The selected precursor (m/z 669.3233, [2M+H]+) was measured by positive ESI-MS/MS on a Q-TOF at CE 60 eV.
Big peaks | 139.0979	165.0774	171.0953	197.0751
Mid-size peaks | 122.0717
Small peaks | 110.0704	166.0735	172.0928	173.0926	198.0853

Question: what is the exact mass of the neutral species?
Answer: 334.1576
Question: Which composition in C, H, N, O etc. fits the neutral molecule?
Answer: C15H22N6OS
Question: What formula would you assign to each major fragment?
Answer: 171.0953 C8H15N2S+, 165.0774 C7H9N4O+, 139.0979 C6H11N4+, 122.0717 C6H8N3+, 110.0704 C5H8N3+
Question: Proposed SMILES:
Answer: CCc1sc(NC(=O)NCc2nnc3n2CCC3)nc1CCC
